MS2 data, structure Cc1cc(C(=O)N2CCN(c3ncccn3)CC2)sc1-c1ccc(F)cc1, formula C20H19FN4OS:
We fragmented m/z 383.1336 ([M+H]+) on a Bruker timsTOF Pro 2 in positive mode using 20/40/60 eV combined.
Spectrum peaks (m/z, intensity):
146.053 [3]
147.061 [35]
191.033 [2] (C11H8FS+)
219.028 [100] (C12H8FOS+)
221.025 [5]
383.134 [9] (C20H20FN4OS+)
Ion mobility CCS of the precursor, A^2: 191.2
